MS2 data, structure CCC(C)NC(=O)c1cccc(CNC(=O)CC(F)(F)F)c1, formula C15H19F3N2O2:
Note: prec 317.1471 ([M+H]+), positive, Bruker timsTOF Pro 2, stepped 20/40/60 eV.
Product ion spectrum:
strong (>30%): 134.061 244.059 [C11H9F3NO2+] 317.148 [C15H20F3N2O2+]
medium (5-30%): 91.055 [C7H7+] 106.066 [C7H8N+] 119.050 [C8H7O+] 152.052 261.086 [C11H12F3N2O2+]
Ion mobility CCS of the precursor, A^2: 169.2
